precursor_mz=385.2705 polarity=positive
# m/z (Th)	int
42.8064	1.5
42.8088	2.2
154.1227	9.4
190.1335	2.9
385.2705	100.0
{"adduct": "[M+H]+", "formula": "C21H32N6O", "smiles": "CCc1cc(N2CCCC(Nc3cc(COC)nc(C(C)(C)C)n3)C2)ncn1", "instrument": "Orbitrap ID-X", "collision_energy": "NCE 20%"}
